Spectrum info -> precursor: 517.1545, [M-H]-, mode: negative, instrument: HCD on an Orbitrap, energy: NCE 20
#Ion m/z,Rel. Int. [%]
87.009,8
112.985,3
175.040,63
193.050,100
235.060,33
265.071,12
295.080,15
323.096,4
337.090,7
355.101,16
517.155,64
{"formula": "C22H30O14", "rdbe": "8", "np_class": "Shikimates and Phenylpropanoids; Phenylpropanoids (C6-C3)", "smiles": "COc1cc(C=CC(=O)OCC2OC(OC3(CO)OC(CO)C(O)C3O)C(O)C(O)C2O)ccc1O", "name": "Arillatose B"}
